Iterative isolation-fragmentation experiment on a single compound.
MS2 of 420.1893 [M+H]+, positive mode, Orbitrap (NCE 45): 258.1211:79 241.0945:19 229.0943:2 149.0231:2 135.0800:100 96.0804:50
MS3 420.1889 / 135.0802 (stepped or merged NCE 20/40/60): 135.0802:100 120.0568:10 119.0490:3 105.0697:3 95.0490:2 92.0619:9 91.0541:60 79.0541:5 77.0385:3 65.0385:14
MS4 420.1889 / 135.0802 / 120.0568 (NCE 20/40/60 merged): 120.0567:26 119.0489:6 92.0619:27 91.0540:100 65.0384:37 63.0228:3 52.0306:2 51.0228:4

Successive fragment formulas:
C22H25F3N3O2+, minus C13H14F3N3O gives C9H11O+, minus CH3 gives C8H8O+
{"formula": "C22H24F3N3O2", "smiles": "C(=O)(Cc1ccc(OC)c(C)c1)N1CCC2CN(c3ccc(C(F)(F)F)cn3)CC21"}
